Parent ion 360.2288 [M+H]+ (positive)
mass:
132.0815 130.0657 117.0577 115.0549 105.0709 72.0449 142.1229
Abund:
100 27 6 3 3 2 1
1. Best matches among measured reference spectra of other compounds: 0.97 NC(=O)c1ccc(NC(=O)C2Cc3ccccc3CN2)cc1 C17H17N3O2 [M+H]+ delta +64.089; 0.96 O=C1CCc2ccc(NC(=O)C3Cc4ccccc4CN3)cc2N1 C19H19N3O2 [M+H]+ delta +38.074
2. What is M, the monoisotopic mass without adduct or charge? 359.2209
3. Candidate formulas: C11H31FN7O3P (+1.4 ppm), C20H29N3O3 (+1.8 ppm), C20H29F4N (-5.8 ppm); 28 CHNOPSFCl formulas within 10 ppm
4. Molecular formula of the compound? C20H29N3O3
5. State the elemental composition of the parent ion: C20H30N3O3+
6. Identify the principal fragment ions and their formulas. 132.0815 C9H10N+, 130.0657 C9H8N+, 117.0577 C8H7N+
7. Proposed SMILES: CC(=O)N1Cc2ccccc2CC1C(=O)NCCN1CCOC(C)(C)C1
8. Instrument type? Bruker timsTOF Pro 2
9. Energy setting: 60 eV
10. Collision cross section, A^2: 183.6
